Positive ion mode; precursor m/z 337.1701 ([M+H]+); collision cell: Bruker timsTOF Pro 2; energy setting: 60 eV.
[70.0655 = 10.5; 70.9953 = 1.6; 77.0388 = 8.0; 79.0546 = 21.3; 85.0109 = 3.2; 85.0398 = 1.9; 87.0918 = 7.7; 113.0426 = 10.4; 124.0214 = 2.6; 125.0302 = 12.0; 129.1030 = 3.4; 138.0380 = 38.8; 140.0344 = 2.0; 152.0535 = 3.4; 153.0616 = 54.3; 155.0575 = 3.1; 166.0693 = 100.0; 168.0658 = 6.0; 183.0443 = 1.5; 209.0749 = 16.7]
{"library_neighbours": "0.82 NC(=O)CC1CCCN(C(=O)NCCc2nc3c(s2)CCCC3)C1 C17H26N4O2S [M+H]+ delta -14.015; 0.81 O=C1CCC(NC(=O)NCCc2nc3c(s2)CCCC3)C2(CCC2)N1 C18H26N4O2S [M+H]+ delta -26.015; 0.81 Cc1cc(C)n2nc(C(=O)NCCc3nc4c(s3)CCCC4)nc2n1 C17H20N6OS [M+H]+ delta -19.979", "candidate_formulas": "C17H30Cl2O2 (+1.6 ppm), C16H24N4O2S (+2.5 ppm), C15H26ClFN2O3 (+3.6 ppm), C15H28O6S (+6.4 ppm); 43 CHNOPSFCl formulas within 10 ppm", "formula": "C16H24N4O2S", "smiles": "CC(=O)NC1CCN(C(=O)NCCc2nc3c(s2)CCCC3)C1", "name": "3-acetamido-N-[2-(4,5,6,7-tetrahydro-1,3-benzothiazol-2-yl)ethyl]pyrrolidine-1-carboxamide"}
